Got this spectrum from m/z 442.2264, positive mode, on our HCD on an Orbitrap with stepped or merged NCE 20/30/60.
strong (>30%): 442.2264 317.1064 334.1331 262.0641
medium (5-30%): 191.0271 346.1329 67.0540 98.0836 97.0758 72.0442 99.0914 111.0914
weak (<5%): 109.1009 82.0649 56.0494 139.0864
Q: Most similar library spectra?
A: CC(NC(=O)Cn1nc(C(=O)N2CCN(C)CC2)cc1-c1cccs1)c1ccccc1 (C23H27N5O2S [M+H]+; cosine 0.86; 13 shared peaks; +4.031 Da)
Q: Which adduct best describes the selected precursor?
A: [M+H]+
Q: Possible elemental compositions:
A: C21H33FN3O4P (-0.3 ppm), C23H31N5O2S (-1.6 ppm), C14H33FN9O2PS (-1.9 ppm), C24H37Cl2NO2 (-2.3 ppm), C20H32ClF4N3O (+4.8 ppm); 53 CHNOPSFCl formulas within 5 ppm
Q: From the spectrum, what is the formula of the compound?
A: C23H31N5O2S
Q: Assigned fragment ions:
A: 346.1329 C16H20N5O2S+, 334.1331 C15H20N5O2S+, 317.1064 C15H17N4O2S+, 262.0641 C12H12N3O2S+, 191.0271 C9H7N2OS+, 98.0836 C5H10N2+, 97.0758 C5H9N2+, 67.0540 C5H7+
Q: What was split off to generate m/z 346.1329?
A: C7H12
Q: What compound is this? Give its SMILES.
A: CN1CCN(C(=O)c2cc(-c3cccs3)n(CC(=O)NCCC3=CCCCC3)n2)CC1
